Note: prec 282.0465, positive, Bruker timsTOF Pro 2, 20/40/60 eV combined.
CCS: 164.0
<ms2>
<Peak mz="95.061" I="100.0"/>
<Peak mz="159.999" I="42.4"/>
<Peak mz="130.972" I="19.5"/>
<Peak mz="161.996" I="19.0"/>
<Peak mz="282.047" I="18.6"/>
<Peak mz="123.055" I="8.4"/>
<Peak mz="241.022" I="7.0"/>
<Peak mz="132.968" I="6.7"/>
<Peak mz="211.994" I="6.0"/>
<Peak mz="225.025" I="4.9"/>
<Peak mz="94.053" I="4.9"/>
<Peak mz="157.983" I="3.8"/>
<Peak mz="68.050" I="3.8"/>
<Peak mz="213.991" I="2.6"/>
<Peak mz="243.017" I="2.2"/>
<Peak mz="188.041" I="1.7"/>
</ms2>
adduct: [M+H]+
neutral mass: 281.0390
formula: C12H12ClN3OS
groups: amide, thiophene, aryl chloride
smiles: Cc1cnc(C(=O)N(C)Cc2ccc(Cl)s2)cn1
